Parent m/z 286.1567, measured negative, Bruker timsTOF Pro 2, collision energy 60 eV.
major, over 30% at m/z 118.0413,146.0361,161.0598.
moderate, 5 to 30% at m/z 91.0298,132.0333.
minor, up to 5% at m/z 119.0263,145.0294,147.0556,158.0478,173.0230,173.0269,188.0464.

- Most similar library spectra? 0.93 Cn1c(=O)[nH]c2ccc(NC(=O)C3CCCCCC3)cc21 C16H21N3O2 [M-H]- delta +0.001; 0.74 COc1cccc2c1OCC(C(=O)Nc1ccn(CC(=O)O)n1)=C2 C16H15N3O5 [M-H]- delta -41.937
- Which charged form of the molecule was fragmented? [M-H]-
- Top-ranked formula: C16H21N3O2
- Fragment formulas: 146.0361 C7H4N3O-; 132.0333 C7H4N2O-; 118.0413 C6H4N3-
- Substructures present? amide; benzene ring; imidazole
- Please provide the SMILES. Cn1c(=O)[nH]c2ccc(NC(=O)CCC3CCCC3)cc21
- What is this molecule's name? 3-cyclopentyl-N-(3-methyl-2-oxo-2,3-dihydro-1H-1,3-benzodiazol-5-yl)propanamide
